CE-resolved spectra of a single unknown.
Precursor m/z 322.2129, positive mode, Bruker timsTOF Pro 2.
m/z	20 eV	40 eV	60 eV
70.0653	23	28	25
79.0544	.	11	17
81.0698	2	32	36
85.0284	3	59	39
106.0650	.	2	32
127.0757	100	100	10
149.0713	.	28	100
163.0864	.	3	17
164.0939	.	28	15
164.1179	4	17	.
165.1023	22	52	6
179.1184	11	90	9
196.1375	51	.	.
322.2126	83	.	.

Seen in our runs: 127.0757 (C7H11O2+) tops the low-energy scan, 149.0713 (C8H9N2O+) tops the high-energy scan.
Which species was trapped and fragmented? [M+H]+. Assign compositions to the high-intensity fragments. 179.1184 C10H15N2O+, 165.1023 C9H13N2O+, 164.1179 C9H14N3+, 164.0939 C9H12N2O+, 163.0864 C9H11N2O+, 149.0713 C8H9N2O+, 127.0757 C7H11O2+, 106.0650 C7H8N+. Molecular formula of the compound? C17H27N3O3. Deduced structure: O1CCCC1CCC(=O)N1CCCC1c1c(C)nn(C)c1OC.
